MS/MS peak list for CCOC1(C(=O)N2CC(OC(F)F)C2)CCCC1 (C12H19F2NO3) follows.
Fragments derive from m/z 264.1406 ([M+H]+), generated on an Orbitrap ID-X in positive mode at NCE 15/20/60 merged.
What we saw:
(218.0989 | 100.0),
(56.0129 | 65.1),
(113.0960 | 55.6),
(67.0539 | 29.8),
(85.0645 | 28.1),
(95.0489 | 22.1),
(264.1403 | 20.1),
(150.0361 | 17.0),
(102.0349 | 8.8),
(124.0568 | 4.0),
(57.0696 | 2.9)
